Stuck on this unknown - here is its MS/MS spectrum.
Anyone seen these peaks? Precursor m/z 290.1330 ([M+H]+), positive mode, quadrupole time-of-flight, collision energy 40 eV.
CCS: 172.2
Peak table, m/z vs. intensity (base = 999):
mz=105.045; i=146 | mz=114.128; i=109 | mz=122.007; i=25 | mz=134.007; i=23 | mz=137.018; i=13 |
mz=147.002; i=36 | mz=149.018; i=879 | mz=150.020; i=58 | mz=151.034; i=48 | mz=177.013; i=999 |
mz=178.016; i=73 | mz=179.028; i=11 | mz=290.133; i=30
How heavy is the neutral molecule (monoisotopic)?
289.1249
Can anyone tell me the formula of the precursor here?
C15H20N3OS+
What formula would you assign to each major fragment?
177.013 C8H5N2OS+, 149.018 C7H5N2S+, 114.128 C7H16N+
Give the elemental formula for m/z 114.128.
C7H16N+
Which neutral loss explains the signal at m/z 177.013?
C7H15N
Formula:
C15H19N3OS
Anyone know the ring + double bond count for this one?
8
Identify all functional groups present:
amide; aniline nitrogen; pyridine; piperidine; thiophene
Identify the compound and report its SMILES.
CCC1CCN(C(=O)c2sc3ncccc3c2N)CC1
Which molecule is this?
2-(4-ethylpiperidine-1-carbonyl)thieno[2,3-b]pyridin-3-amine
